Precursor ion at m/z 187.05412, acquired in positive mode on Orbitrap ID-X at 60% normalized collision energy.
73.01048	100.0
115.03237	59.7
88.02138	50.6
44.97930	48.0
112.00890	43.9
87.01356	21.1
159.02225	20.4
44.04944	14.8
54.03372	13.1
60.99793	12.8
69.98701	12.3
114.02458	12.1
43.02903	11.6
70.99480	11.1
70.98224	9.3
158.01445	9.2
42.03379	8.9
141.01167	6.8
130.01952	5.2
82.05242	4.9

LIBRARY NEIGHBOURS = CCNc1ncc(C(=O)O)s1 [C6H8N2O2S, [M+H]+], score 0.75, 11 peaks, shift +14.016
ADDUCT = [M+H]+
NEUTRAL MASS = 186.0463
CANDIDATE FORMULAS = C5H4F2N6 (+1.6 ppm), C7H10N2O2S (+2.9 ppm), C4H11FN2O3S (-3.2 ppm); 5 CHNOPSFCl formulas within 5 ppm
FORMULA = C7H10N2O2S
SMILES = CCNc1nc(C)c(C(=O)O)s1
